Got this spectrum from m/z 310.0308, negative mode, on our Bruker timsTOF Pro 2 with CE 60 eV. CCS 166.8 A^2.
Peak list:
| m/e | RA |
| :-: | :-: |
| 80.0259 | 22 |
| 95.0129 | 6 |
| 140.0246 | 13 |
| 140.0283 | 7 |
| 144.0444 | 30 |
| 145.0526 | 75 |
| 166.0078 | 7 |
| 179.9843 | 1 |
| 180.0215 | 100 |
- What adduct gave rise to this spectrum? [M-H]-
- Exercise: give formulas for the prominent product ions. 180.0215 C9H7ClNO-; 145.0526 C9H7NO-; 144.0444 C9H6NO-
- Which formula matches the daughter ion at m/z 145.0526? C9H7NO-
- Neutral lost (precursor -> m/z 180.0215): C5H6O2S
- Which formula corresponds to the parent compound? C14H14ClNO3S
- Ring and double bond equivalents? 8
- Compound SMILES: Cc1ccc(Cl)cc1NC(=O)CS(=O)c1ccoc1C
